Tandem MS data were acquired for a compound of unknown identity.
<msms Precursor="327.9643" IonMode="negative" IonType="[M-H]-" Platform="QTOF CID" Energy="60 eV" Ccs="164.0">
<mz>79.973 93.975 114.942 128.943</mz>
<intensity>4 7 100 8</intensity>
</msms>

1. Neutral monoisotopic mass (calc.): 328.9714
2. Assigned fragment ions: 114.942 C4ClS-, 93.975 C4NS-, 79.973 C4S-
3. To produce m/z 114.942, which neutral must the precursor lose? C6H12ClNO3S
4. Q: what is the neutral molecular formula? C10H13Cl2NO3S2
5. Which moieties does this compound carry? methoxy, sulfonamide, thiophene, aryl chloride
6. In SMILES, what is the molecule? COCC(NS(=O)(=O)c1cc(Cl)sc1Cl)C1CC1
